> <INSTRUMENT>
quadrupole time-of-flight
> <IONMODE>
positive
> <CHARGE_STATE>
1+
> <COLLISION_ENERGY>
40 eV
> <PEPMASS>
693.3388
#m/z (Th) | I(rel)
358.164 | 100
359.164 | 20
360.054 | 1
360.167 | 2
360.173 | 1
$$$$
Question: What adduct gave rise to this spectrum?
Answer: [2M+Na]+
Question: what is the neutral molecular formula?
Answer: C19H21N5O
Question: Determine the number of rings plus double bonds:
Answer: 12
